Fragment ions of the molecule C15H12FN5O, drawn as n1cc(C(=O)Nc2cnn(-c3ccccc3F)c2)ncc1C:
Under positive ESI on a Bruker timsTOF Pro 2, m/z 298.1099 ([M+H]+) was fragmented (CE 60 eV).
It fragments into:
[66.0349, 30] / [93.0452, 100] C5H5N2+ / [95.0297, 12] C6H4F+ / [95.0599, 5] C5H7N2+ / [102.0345, 5] / [107.0299, 4] / [109.0457, 3] C7H6F+ / [122.0404, 10] / [129.0449, 5] / [134.0411, 6] / [149.0518, 11]
Collision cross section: 170.7
